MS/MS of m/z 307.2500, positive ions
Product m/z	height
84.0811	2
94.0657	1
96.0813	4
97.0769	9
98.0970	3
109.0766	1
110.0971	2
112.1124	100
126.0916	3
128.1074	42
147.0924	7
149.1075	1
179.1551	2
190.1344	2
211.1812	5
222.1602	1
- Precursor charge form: [M+H]+
- Calculate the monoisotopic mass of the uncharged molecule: 306.2420
- Formulas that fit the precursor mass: C14H31FN4O2 (-1.2 ppm), C17H30N4O (+2.5 ppm), C15H35N2O2P (-2.9 ppm), C10H27FN10 (+7.5 ppm); 7 CHNOPSFCl formulas within 10 ppm
- What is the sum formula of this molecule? C17H30N4O
- SMILES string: c1(C2CC(OC)CN2CCN2CCCCC2)nc(C)c(C)[nH]1
- Which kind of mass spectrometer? Bruker timsTOF Pro 2
- CE: 40 eV
- CCS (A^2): 172.4
